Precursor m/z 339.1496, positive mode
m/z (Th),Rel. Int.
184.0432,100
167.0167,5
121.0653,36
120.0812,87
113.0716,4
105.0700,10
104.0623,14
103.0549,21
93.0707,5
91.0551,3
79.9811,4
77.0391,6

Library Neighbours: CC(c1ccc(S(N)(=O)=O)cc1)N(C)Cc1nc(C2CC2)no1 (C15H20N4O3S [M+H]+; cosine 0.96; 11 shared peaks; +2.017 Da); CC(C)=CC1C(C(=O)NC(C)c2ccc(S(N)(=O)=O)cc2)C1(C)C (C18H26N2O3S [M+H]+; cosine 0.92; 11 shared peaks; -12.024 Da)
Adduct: [M+H]+
Candidate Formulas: C12H21ClF2N6O (-3.0 ppm), C15H22N4O3S (+3.1 ppm), C15H22F4N2S (-4.9 ppm), C10H23ClN8OS (+5.7 ppm), C9H22ClF3N6O2 (-6.4 ppm); 51 CHNOPSFCl formulas within 10 ppm
Formula: C15H22N4O3S
Smiles: CCCc1noc(CN(C)C(C)c2ccc(S(N)(=O)=O)cc2)n1
Instrument: Bruker timsTOF Pro 2
Collision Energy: 40 eV
